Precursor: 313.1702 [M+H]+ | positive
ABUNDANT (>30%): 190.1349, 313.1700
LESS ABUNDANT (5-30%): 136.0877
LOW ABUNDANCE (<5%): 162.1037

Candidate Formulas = C14H24N4O2S (+3.0 ppm), C10H24N4O7 (-5.0 ppm), C15H25N2O3P (+8.5 ppm); 28 CHNOPSFCl formulas within 10 ppm
Formula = C14H24N4O2S
Precursor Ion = C14H25N4O2S+
Smiles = CCS(=O)(=O)N(C)C1CCN(c2nc(C)cc(C)n2)CC1
Instrument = Bruker timsTOF Pro 2
Collision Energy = 20 eV
Ccs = 166.5
